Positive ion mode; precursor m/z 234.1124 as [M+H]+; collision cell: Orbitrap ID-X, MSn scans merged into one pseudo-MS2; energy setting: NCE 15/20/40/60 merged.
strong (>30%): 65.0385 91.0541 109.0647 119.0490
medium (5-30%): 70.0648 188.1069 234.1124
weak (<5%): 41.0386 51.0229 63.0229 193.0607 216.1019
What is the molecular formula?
C13H15NO3
Structure, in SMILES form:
Cc1cccc(C(=O)NC2(C(=O)O)CCC2)c1
